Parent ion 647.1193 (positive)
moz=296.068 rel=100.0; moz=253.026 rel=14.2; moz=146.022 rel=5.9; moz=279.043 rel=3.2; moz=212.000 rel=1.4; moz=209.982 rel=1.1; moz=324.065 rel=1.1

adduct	[2M+H]+
formula	C11H12F3N3O3S
instrument	Bruker timsTOF Pro 2
collision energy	60 eV
ccs	217.1
